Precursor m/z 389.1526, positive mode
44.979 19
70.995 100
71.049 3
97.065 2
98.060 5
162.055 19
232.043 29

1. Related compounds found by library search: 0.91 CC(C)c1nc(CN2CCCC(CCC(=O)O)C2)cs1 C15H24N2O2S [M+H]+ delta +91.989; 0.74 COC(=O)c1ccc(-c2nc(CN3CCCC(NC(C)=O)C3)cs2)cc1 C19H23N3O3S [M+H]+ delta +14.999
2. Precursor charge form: [M+H]+
3. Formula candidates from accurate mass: C17H28ClF3O2S (+0.7 ppm), C20H24N2O4S (-0.9 ppm), C22H25ClO4 (+3.1 ppm), C13H21F5N6S (-4.0 ppm); 63 CHNOPSFCl formulas within 5 ppm
4. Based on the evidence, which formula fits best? C20H24N2O4S
5. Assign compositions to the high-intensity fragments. 232.043 C12H10NO2S+, 98.060 C5H8NO+, 71.049 C4H7O+
6. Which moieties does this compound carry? ester; methoxy; tertiary amine; benzene ring; morpholine; thiazole
7. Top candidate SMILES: COC(=O)c1ccc(-c2nc(CN3CCOC(C4CCCO4)C3)cs2)cc1
8. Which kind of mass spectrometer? Orbitrap ID-X
9. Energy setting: NCE 60%
